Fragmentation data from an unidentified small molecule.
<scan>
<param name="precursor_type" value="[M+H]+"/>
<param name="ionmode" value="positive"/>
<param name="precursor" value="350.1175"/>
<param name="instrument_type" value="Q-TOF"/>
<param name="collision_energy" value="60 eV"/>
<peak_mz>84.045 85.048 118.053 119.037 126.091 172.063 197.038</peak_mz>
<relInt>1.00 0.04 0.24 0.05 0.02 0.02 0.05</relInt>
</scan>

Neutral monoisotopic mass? 349.1096. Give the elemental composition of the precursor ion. C16H20N3O4S+. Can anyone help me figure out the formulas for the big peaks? 118.053 C7H6N2+, 84.045 C4H6NO+. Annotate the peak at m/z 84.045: C4H6NO+. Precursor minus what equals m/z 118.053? C9H14NO4S. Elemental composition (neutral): C16H19N3O4S. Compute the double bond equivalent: 9. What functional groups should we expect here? lactam, sulfone, benzene ring. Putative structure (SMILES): CC(C)N1CC(c2nc(-c3ccc(S(C)(=O)=O)cc3)no2)CC1=O.
